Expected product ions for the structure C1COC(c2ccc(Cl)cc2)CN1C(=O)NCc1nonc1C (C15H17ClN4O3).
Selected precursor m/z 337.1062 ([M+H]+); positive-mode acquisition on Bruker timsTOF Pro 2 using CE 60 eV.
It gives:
(77.039 : 199)[C6H5+] (91.055 : 259)[C7H7+] (102.047 : 158)[C8H6+] (103.055 : 579)[C8H7+] (115.055 : 263)[C9H7+] (116.062 : 180)[C9H8+] (117.058 : 406)[C8H7N+] (118.066 : 614)[C8H8N+] (119.073 : 602)[C8H9N+] (125.016 : 620)[C7H6Cl+] (128.063 : 238)[C10H8+] (130.066 : 999)[C9H8N+] (132.081 : 189)[C9H10N+] (143.073 : 258)[C10H9N+] (144.081 : 354)[C10H10N+] (145.089 : 145)[C10H11N+] (152.027 : 142)[C8H7ClN+] (153.035 : 518)
CCS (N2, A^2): 178.9
